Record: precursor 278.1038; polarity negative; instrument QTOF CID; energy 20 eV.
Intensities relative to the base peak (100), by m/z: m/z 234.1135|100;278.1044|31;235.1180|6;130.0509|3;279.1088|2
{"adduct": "[M-H]-", "candidate_formulas": "C14H17NO5 (+1.4 ppm), C9H17F4NO4 (+6.1 ppm), C15H18FNOS (+6.3 ppm); 17 CHNOPSFCl formulas within 10 ppm", "formula": "C14H17NO5", "fragments": "234.1135 C13H16NO3-; 130.0509 C5H8NO3-", "smiles": "c1(C(=O)O)cc(NC(=O)C2COCCO2)c(C)cc1C"}
